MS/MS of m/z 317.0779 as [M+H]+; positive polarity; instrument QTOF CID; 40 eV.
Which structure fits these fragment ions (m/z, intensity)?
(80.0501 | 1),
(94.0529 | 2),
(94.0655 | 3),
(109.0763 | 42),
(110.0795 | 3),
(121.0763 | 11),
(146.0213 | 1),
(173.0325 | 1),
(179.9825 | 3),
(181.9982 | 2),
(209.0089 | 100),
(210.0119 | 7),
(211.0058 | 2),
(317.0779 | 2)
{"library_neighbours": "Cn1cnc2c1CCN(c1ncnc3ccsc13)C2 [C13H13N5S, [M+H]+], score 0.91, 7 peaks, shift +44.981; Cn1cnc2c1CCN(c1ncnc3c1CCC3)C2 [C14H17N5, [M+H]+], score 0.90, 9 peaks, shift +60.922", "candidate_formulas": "C13H12ClF3N4 (+1.2 ppm), C13H17O7P (-1.8 ppm), C21H13FS (-5.0 ppm), C15H15ClF2O3 (+9.0 ppm); 75 CHNOPSFCl formulas within 10 ppm", "formula": "C13H12ClF3N4", "fragments": "209.0089 C7H5ClF3N2+, 121.0763 C7H9N2+, 109.0763 C6H9N2+", "smiles": "C(F)(F)(F)c1cnc(N2CCc3c(ncn3C)C2)c(Cl)c1"}
